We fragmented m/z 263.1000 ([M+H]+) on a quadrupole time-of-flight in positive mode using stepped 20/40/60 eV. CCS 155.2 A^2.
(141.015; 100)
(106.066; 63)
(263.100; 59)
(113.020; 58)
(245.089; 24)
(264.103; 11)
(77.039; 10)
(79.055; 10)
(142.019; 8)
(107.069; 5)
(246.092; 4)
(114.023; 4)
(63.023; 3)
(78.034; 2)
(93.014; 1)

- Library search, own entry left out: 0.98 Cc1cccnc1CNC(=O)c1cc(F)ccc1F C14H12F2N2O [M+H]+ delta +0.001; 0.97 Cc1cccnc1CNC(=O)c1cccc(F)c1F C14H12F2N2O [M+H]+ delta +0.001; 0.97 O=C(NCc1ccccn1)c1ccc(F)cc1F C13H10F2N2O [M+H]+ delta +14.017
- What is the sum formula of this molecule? C14H12F2N2O
- What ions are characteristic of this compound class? 77.039 = phenyl
- Calc. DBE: 9
- What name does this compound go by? 2,4-difluoro-N-[(3-methylpyridin-2-yl)methyl]benzamide
- Structure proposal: Cc1cccnc1CNC(=O)c1ccc(F)cc1F
